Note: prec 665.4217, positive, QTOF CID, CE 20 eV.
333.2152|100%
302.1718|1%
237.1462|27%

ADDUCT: [2M+H]+
FORMULA: C15H24N8O
FRAGMENTS: 333.2152 C15H25N8O+; 237.1462 C10H17N6O+
RDBE: 8
SMILES: Cc1c(C2C(NCc3nnnn3CCC)CC(=O)N2C)cnn1C
